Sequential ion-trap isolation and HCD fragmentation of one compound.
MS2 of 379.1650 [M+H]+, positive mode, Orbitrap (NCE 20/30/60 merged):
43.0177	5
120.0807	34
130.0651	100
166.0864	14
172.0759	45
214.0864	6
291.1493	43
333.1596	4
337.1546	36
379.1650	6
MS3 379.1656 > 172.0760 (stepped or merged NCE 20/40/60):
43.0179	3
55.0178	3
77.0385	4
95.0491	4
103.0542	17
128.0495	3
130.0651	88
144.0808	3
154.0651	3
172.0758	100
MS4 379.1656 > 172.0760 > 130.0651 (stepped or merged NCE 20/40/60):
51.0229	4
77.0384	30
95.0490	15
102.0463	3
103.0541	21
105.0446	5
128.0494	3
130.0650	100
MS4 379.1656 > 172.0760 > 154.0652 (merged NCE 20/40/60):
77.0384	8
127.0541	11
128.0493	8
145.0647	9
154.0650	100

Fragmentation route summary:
C22H23N2O4+ -(C11H13NO3)-> C11H10NO+ -(C2H2O)-> C9H8N+
C22H23N2O4+ -(C11H13NO3)-> C11H10NO+ -(H2O)-> C11H8N+
{"formula": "C22H22N2O4", "smiles": "CC(=O)c1cn(CCC(=O)NC(Cc2ccccc2)C(=O)O)c2ccccc12", "name": "EiM08-13451"}
